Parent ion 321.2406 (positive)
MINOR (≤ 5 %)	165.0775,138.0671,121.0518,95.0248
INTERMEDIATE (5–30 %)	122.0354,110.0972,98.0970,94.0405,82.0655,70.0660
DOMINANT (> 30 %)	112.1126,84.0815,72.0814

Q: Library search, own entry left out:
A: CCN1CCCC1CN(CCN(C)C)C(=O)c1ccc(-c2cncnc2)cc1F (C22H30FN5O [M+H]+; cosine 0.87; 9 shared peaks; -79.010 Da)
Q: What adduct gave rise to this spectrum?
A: [M+H]+
Q: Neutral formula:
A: C16H28N6O
Q: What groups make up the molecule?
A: amide, tertiary amine, pyrrolidine, pyrimidine
Q: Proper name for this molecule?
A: 4-amino-N-[2-(dimethylamino)ethyl]-N-[(1-ethylpyrrolidin-2-yl)methyl]pyrimidine-5-carboxamide
Q: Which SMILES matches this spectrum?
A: CCN1CCCC1CN(CCN(C)C)C(=O)c1cncnc1N
Q: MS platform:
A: Bruker timsTOF Pro 2
Q: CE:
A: 60 eV
